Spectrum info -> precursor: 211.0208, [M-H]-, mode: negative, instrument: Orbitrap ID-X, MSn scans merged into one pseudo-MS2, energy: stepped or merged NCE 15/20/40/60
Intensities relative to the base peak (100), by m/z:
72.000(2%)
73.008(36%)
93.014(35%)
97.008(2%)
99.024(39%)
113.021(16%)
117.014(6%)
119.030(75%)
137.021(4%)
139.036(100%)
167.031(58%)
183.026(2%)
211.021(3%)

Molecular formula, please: C10H6F2O3. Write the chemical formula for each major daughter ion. 167.031 C9H5F2O-, 139.036 C8H5F2-, 119.030 C8H4F-. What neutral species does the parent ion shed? CO2 (carbon dioxide) to 167.031. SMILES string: Cc1c(C(=O)O)oc2c(F)cc(F)cc12.
